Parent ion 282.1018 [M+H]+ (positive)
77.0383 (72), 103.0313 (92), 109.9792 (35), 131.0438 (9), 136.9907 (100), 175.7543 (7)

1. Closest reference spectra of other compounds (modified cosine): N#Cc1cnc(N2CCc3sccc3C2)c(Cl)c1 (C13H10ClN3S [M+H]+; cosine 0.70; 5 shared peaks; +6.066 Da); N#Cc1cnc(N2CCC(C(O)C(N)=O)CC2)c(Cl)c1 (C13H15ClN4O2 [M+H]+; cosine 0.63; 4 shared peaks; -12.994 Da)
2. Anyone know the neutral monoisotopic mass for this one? 281.0931
3. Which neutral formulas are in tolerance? C19H11N3 (-2.8 ppm), C8H16FN5O3S (-4.5 ppm), C13H16ClN3O2 (+5.0 ppm), C9H20N3O3PS (-6.3 ppm), C10H17ClF5N (-8.7 ppm); 25 CHNOPSFCl formulas within 10 ppm
4. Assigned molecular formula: C13H16ClN3O2
5. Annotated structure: OCC(CO)C1CCN(c2ncc(C#N)cc2Cl)C1
6. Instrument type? Bruker timsTOF Pro 2
7. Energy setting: 60 eV
8. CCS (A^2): 161.7
